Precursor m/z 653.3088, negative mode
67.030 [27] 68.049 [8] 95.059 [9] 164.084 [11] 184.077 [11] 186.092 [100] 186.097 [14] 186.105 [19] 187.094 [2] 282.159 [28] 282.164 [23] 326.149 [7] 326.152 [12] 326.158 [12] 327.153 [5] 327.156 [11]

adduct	[2M-H]-
formula	C18H21N3O3
groups	carboxylic acid, amide, benzene ring, piperidine, pyrazole
smiles	CCn1nccc1C(=O)N1CCC(c2ccccc2C(=O)O)CC1
instrument	Bruker timsTOF Pro 2
collision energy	60 eV
ccs	261.0
